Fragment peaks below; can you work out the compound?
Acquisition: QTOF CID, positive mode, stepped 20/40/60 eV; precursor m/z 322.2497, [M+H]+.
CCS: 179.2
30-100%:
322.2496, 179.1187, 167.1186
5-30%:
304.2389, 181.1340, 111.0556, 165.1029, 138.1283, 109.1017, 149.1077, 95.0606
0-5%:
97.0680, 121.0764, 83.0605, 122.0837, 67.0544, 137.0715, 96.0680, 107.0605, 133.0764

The [M+H]+ assignment implies a neutral mass of 322.2497 - 1.0073 = 321.2424 Da.
Even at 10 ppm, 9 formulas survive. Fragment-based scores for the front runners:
C11H31N9S +0.3 ppm, 13%
C18H31N3O2 +2.5 ppm, 98%
C13H32ClN7 +5.1 ppm, 31%
C11H28FN9O +7.3 ppm, 27%
C13H29F2N7 -8.8 ppm, 15%
The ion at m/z 167.1186 discriminates the candidates: C18H31N3O2 gives C9H15N2O+, while C13H32ClN7 offers no subformula.
Fragment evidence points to C18H31N3O2; deviation +2.5 ppm, 5 rings plus double bonds.
Which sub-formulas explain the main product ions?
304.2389 C18H30N3O+, loss of water (H2O)
181.1340 C10H17N2O+, loss of C8H15NO
179.1187 C10H15N2O+, loss of C8H17NO
167.1186 C9H15N2O+, loss of C9H17NO
165.1029 C9H13N2O+, loss of C9H19NO
149.1077 C9H13N2+, loss of C9H19NO2
138.1283 C9H16N+, loss of C9H16N2O2
111.0556 C5H7N2O+, loss of C13H25NO
109.1017 C8H13+, loss of C10H19N3O2
The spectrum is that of 1-[({[(2R,3S)-2-(1-methyl-1H-imidazol-2-yl)oxan-3-yl]methyl}amino)methyl]cycloheptan-1-ol, C18H31N3O2, SMILES Cn1ccnc1C1OCCCC1CNCC1(O)CCCCCC1.
Other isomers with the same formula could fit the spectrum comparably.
